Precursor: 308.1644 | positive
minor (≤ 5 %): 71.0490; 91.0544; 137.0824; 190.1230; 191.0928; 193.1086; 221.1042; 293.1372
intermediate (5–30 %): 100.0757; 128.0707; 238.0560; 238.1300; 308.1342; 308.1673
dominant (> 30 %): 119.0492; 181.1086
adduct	[M+H]+
neutral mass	307.1572
candidate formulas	C20H21NO2 (-0.3 ppm), C13H21N7S (-2.6 ppm), C7H20F3N7O3 (-2.8 ppm); 14 CHNOPSFCl formulas within 5 ppm
formula	C20H21NO2
precursor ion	C20H22NO2+
groups	ester; aniline nitrogen; benzene ring
smiles	CC1=CC(C)(C)Nc2ccc(OC(=O)c3cccc(C)c3)cc21
instrument	Orbitrap ID-X
collision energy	30% (normalized)
